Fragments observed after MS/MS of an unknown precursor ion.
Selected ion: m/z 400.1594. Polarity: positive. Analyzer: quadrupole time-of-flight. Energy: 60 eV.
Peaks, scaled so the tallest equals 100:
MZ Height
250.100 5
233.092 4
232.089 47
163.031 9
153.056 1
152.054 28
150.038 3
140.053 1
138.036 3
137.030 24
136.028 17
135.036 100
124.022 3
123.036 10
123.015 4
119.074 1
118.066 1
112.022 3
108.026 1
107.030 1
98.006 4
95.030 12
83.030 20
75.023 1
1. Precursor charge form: [M+H]+
2. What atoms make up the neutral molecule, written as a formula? C20H22FN5OS
3. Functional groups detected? amide; benzene ring; piperidine; thiazole; aryl fluoride
4. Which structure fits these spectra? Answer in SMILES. CCCc1nc(C(=O)N2CCCC(c3nccs3)C2)nn1-c1ccccc1F
